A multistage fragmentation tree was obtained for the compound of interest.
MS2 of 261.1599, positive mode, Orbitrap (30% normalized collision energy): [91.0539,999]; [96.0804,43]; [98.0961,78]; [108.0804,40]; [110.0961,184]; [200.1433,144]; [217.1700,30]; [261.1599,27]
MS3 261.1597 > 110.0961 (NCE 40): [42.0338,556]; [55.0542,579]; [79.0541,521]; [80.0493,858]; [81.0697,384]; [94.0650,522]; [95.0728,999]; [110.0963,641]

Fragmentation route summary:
C15H21N2O2+ -(C8H9NO2)-> C7H12N+
Give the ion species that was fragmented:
[M+H]+
Anyone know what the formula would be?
C15H20N2O2
Predicted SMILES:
CC1CN(C(=O)OCc2ccccc2)C12CCNC2
